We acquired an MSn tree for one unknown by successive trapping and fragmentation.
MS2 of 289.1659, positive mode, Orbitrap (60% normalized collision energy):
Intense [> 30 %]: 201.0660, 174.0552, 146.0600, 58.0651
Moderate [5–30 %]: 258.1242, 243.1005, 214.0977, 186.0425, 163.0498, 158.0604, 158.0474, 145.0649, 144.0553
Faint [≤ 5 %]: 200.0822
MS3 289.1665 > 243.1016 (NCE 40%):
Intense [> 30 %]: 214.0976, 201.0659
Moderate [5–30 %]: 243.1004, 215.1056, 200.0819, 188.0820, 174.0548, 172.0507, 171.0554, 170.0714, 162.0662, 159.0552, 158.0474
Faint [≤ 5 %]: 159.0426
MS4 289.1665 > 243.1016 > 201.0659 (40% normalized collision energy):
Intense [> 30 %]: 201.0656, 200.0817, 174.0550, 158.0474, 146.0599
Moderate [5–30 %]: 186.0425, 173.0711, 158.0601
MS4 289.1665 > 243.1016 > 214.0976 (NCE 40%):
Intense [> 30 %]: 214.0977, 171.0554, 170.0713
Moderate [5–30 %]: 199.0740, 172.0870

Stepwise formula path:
C15H21N4O2+ -(C2H8N)-> C13H13N3O2+ -(C2H4N)-> C11H9N2O2+
C15H21N4O2+ -(C2H8N)-> C13H13N3O2+ -(CHO)-> C12H12N3O+
- Precursor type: [M+H]+
- So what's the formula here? C15H20N4O2
- Assigned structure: O=C(c1cn[nH]c1-c1ccc(OC)cc1)N(C)CCNC
